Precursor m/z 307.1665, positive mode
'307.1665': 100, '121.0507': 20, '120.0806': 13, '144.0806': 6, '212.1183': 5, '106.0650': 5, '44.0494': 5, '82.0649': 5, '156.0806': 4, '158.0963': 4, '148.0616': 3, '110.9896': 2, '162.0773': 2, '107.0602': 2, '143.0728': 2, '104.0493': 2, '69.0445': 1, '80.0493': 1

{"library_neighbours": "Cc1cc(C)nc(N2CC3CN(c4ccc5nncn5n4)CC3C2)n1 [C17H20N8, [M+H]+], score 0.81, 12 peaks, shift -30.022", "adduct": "[M+H]+", "candidate_formulas": "C17H18N6 (-0.2 ppm), C9H19F5N6 (+0.3 ppm), C14H19FN6O (-4.0 ppm), C16H22N2O4 (+4.1 ppm); 13 CHNOPSFCl formulas within 5 ppm", "formula": "C17H18N6", "groups": "aniline nitrogen; benzene ring; pyrrolidine", "smiles": "c1ccc(N2CC3CN(c4ccc5nncn5n4)CC3C2)cc1", "instrument": "Orbitrap ID-X", "collision_energy": "stepped or merged NCE 20/45/60"}
